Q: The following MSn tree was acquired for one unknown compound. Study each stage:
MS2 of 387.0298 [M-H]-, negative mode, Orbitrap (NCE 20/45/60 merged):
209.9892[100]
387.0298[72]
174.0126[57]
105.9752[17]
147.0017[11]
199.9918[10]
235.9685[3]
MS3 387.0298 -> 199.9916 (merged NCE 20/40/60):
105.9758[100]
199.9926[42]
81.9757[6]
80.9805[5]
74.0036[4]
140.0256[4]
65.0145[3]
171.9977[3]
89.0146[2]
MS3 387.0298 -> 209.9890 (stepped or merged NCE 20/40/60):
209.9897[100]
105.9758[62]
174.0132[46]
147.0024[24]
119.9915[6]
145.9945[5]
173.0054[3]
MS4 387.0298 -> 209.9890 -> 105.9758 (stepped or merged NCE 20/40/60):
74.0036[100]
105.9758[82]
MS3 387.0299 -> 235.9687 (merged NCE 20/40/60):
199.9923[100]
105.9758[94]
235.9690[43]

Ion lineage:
C15H11ClF3N4OS- -(C6H9ClF3N)-> C9H2N3OS-
C15H11ClF3N4OS- -(C7H6F3NO)-> C8H5ClN3S-
C15H11ClF3N4OS- -(C6H8F3N)-> C9H3ClN3OS-
Q: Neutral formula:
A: C15H12ClF3N4OS
Q: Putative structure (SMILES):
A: O=C(Nc1cnc(-c2ccc(Cl)s2)nc1)N1CC2CC2(C(F)(F)F)C1
